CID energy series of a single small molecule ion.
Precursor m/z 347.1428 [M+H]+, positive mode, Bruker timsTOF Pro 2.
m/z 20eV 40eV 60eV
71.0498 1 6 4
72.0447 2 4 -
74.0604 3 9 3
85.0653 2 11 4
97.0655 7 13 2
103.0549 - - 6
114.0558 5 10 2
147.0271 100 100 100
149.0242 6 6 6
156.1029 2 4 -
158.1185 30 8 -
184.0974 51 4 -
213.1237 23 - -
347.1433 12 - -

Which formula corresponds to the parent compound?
C18H22N2O3S
Structural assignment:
O=C(NCc1csc2ccccc12)N1CCOC(C2CCCO2)C1
Chemical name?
N-[(1-benzothiophen-3-yl)methyl]-2-(oxolan-2-yl)morpholine-4-carboxamide
